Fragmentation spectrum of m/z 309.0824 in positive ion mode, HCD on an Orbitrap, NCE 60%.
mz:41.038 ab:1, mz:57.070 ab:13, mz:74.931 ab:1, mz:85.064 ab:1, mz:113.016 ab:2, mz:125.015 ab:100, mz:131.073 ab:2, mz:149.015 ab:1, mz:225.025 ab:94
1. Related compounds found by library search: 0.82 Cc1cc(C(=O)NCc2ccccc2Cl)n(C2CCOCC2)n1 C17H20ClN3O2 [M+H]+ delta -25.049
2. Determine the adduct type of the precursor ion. [M+H]+
3. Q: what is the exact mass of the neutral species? 308.0750
4. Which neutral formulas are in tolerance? C15H17ClN2OS (+0.4 ppm), C21H9FN2 (+0.5 ppm), C11H7F3N8 (+1.8 ppm); 32 CHNOPSFCl formulas within 5 ppm
5. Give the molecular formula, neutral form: C15H17ClN2OS
6. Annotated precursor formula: C15H18ClN2OS+
7. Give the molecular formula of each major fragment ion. 225.025 C10H10ClN2S+; 125.015 C7H6Cl+; 57.070 C4H9+
8. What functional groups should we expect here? amide, benzene ring, thiazole, aryl chloride
9. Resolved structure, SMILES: CCCCC(=O)Nc1ncc(Cc2ccccc2Cl)s1
